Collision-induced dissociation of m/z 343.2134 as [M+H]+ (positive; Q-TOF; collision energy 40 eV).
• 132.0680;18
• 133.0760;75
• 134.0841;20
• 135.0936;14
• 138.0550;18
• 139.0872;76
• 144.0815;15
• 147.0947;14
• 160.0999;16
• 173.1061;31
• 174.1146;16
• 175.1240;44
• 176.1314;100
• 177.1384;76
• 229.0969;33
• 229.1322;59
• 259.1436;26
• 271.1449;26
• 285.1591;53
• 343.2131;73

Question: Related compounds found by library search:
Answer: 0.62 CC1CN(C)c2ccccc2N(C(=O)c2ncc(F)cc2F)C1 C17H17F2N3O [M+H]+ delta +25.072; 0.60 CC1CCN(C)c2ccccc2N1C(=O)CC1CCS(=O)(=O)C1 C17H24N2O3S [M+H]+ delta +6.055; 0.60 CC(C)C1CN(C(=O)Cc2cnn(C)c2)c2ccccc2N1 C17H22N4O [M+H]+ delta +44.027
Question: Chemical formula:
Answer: C19H26N4O2
Question: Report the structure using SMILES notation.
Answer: CC1CN(C)c2ccccc2N(C(=O)C2CC(=O)N(C3CNC3)C2)C1
